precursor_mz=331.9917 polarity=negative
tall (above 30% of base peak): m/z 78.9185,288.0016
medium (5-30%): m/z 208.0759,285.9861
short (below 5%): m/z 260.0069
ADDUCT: [M-H]-
FORMULA: C15H12BrNO3
FRAGMENTS: 288.0016 C14H11BrNO-; 285.9861 C14H9BrNO-; 78.9185 Br-
DIAGNOSTIC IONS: 78.9185 = bromide
RDBE: 10
CLASS: Benzophenones
SMILES: Nc1c(CC(=O)O)cccc1C(=O)c1ccc(Br)cc1
NAME: Bromfenac
INSTRUMENT: Orbitrap ID-X, MSn scans merged into one pseudo-MS2
COLLISION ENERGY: stepped or merged NCE 15/20/40/60
